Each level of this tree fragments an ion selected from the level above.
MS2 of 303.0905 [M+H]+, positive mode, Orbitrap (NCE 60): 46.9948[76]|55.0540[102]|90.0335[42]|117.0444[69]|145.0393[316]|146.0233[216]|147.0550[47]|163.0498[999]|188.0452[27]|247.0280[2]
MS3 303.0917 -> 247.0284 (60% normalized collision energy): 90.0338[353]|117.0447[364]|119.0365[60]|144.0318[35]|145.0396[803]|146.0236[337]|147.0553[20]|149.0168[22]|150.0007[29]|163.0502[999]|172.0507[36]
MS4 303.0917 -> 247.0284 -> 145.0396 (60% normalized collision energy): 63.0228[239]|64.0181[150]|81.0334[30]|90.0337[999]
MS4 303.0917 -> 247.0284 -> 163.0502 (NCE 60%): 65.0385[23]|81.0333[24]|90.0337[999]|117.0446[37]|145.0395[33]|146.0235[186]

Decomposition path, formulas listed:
C14H15N4O2S+ -(C4H8)-> C10H7N4O2S+
Formula: C14H14N4O2S
Smiles: c12nc3ccccc3c(=O)n1[nH]c(SCCCC)nc2=O
